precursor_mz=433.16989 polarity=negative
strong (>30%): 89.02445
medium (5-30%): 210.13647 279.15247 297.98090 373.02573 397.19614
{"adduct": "[M+Cl]-", "formula": "C23H27FN2O3", "smiles": "CC(O)(CNC(=O)C1CCCN(C(=O)Cc2ccccc2)C1)c1ccc(F)cc1", "instrument": "Orbitrap ID-X", "collision_energy": "NCE 30"}
